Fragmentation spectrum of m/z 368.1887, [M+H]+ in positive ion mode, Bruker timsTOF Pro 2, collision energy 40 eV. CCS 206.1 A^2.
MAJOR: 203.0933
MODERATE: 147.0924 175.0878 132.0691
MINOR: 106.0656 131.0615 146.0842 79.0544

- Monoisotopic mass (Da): 367.1808
- Identify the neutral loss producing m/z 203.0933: C10H12FN
- What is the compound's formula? C20H22FN5O
- Putative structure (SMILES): Cc1nn(C)c(C)c1-c1cc(C(=O)NC2CC(c3ccccc3F)C2)[nH]n1
